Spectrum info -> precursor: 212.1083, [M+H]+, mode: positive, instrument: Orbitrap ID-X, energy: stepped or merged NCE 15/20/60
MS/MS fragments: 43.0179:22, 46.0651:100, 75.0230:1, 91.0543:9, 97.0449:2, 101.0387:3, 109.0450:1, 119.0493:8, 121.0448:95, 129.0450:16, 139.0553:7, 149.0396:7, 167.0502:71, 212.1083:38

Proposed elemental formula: C11H14FNO2
Structure, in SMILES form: N(C)(C)C(C)(C(=O)O)c1ccc(F)cc1
